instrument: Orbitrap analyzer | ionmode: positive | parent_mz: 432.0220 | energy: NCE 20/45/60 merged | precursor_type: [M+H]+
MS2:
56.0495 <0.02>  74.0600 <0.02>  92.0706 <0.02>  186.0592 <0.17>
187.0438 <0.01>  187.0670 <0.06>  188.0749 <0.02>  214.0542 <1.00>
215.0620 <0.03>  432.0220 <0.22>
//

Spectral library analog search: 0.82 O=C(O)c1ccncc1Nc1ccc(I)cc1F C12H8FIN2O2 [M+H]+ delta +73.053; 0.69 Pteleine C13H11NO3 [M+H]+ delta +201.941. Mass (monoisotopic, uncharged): 431.0142. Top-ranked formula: C15H15FIN3O3. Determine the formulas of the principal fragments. 214.0542 C12H7FN2O+, 187.0670 C11H8FN2+, 186.0592 C11H7FN2+. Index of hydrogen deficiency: 9. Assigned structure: c1cc(C(=O)NCC(O)CO)c(Nc2ccc(I)cc2F)cn1. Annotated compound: Pimasertib.
